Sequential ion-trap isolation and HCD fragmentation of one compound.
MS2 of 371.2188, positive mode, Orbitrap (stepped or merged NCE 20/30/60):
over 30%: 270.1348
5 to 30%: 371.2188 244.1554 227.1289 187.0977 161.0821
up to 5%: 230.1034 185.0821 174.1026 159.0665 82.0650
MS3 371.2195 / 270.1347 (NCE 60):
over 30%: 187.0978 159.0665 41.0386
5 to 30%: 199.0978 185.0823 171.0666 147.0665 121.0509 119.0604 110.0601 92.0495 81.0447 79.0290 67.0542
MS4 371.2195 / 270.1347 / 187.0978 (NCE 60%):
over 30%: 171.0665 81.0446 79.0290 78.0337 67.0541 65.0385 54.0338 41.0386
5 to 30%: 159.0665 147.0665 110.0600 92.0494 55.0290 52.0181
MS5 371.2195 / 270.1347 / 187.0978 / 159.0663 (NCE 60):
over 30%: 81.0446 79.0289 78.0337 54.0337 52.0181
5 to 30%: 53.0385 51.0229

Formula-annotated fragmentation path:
C19H27N6O2+, minus C5H11NO gives C14H16N5O+, minus C4H5NO gives C10H11N4+, minus C2H4 gives C8H7N4+
What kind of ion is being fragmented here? [M+H]+
Proposed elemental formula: C19H26N6O2
Elucidated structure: O=C(NC1CCOCC1)N1CCC(c2nnc3ccc(C4CC4)nn23)CC1
